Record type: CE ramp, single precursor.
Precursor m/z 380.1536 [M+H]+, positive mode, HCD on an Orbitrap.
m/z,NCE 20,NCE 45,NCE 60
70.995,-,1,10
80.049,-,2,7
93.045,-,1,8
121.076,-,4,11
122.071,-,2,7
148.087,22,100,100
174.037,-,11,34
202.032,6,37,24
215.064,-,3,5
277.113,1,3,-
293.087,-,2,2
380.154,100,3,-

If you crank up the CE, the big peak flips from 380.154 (C20H22N5OS+) to 148.087 (C8H10N3+).
1. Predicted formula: C20H21N5OS
2. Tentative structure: Cc1ccc(N2CC(N(C)C(=O)c3sc(-c4ccccc4)nc3C)C2)nn1
